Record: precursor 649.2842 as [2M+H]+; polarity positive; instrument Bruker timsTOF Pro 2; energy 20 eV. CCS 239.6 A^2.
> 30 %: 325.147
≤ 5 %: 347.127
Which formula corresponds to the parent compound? C18H17FN4O. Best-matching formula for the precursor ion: C36H35F2N8O2+.
